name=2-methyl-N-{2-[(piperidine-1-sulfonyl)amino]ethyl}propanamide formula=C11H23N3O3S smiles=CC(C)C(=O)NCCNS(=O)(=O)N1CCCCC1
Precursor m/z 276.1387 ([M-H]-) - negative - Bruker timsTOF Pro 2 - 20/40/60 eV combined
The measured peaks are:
63.963   0.04; 64.971   0.06; 77.966   0.05; 78.974   0.25; 79.958   0.26; 80.966   0.15; 91.981   0.04; 163.055   0.66; 191.050   0.48; 206.097   0.08; 276.139   1.00
CCS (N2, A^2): 167.2
